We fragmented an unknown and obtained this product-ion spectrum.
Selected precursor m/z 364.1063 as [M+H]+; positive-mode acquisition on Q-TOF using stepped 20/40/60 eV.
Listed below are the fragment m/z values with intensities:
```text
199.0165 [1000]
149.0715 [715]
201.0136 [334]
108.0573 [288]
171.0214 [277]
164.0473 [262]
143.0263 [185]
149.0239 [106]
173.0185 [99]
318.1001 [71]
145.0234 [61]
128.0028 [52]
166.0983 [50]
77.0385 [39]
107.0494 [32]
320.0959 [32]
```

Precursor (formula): C17H19ClN3O4+
Which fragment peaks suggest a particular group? 77.0385 = phenyl
Deduce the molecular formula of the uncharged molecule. C17H18ClN3O4
Unsaturation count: 10
Anyone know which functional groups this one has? carboxylic acid, amide, methoxy, benzene ring, pyrazole, aryl chloride
Deduced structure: COc1ccc(C(NC(=O)c2cc(C3CC3)n(C)n2)C(=O)O)cc1Cl
